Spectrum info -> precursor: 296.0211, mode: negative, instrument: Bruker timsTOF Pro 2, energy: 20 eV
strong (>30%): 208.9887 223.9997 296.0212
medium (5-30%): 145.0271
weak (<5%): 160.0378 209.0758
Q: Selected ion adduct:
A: [M-H]-
Q: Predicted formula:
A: C10H10F3NO4S
Q: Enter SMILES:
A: CC(NS(=O)(=O)c1cccc(C(F)(F)F)c1)C(=O)O
Q: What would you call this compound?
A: 2-[3-(trifluoromethyl)benzenesulfonamido]propanoic acid
